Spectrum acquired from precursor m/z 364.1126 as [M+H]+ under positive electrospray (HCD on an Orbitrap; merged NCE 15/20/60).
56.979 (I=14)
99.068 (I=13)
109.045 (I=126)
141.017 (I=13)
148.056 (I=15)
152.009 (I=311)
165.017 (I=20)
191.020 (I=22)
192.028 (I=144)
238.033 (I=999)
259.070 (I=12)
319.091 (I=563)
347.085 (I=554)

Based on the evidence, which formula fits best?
C17H18FN3O3S
Structure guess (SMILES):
CC1OCCN(C(=O)c2csc(Cc3ccccc3F)n2)C1C(N)=O
